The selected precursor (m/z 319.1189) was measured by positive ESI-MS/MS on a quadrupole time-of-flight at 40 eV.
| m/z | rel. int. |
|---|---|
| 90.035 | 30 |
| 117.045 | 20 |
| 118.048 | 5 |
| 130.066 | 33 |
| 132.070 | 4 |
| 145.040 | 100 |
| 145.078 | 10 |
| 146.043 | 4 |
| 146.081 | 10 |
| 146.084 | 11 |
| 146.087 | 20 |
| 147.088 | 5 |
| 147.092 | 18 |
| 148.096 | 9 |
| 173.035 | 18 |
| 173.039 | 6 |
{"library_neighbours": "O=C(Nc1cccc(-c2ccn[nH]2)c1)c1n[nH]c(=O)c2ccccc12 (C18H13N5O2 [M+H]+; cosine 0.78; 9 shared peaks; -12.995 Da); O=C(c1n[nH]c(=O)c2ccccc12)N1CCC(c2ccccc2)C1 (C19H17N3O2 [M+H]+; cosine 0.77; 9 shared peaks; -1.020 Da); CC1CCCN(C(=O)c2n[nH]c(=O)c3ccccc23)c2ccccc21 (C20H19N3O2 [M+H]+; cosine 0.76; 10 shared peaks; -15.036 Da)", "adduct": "[M+H]+", "candidate_formulas": "C18H14N4O2 (-0.2 ppm), C10H15F5N4O2 (+0.3 ppm), C13H20FN2O4P (-9.0 ppm); 59 CHNOPSFCl formulas within 10 ppm", "formula": "C18H14N4O2", "precursor_ion": "C18H15N4O2+", "fragments": "173.035 C9H5N2O2+; 147.092 C9H11N2+; 146.084 C9H10N2+; 145.078 C9H9N2+; 145.040 C8H5N2O+; 132.070 C8H8N2+; 130.066 C9H8N+; 117.045 C7H5N2+", "smiles": "Cc1cc2cc(NC(=O)c3n[nH]c(=O)c4ccccc34)ccc2[nH]1"}
